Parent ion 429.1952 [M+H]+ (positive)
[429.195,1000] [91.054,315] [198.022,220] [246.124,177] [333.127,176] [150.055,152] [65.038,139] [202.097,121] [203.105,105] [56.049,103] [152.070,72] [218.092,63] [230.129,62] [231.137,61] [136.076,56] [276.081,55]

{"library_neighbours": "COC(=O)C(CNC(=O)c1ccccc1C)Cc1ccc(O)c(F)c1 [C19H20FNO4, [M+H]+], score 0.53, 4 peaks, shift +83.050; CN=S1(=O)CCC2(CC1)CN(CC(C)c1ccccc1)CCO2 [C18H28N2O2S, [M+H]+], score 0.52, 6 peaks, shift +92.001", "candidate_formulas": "C22H28N4O3S (-0.7 ppm), C16H34Cl2N6OS (-2.9 ppm), C18H30F2O9 (+5.0 ppm); 76 CHNOPSFCl formulas within 5 ppm", "formula": "C22H28N4O3S", "precursor_ion": "C22H29N4O3S+", "smiles": "CCN(Cc1ccccc1)S(=O)(=O)c1c(C)c(-c2nnc(C3CCC3)o2)n(C)c1C", "instrument": "Orbitrap ID-X, MSn scans merged into one pseudo-MS2", "collision_energy": "merged NCE 20/40/45/60"}
